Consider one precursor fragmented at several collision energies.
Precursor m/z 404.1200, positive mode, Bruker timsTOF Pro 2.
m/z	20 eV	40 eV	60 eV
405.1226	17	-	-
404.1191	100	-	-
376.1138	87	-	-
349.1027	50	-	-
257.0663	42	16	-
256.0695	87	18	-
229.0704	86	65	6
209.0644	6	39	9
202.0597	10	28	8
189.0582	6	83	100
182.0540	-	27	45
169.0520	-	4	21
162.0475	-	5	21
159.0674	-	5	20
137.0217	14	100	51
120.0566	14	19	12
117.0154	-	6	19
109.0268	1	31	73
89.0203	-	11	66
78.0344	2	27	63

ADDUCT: [M+H]+
FORMULA: C16H12F3N9O
SMILES: FC(F)(F)C1(c2nc(-c3ccccn3)no2)CCN(c2nccn3nnnc23)C1
